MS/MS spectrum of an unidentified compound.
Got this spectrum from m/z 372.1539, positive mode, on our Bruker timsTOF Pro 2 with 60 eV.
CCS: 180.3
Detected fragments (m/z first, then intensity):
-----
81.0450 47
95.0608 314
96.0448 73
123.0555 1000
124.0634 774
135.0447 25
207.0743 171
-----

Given [M+H]+, one obtains M = 372.1539 - 1.0073 = 371.1466 Da.
Mass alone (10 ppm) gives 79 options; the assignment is C17H20F3N3O3, error +2.6 ppm, RDBE 8.
Fragment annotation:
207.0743 C8H10F3N2O+, loss of C9H11NO2
124.0634 C6H8N2O+, loss of C11H13F3NO2
123.0555 C6H7N2O+, loss of C11H14F3NO2
96.0448 C5H6NO+, loss of C12H15F3N2O2
95.0608 C5H7N2+, loss of C12H14F3NO3
81.0450 C4H5N2+, loss of C13H16F3NO3
Annotation: Cc1nn(C)c(OCC(F)(F)F)c1CN(C)Cc1ccc2c(c1)OCO2, C17H20F3N3O3
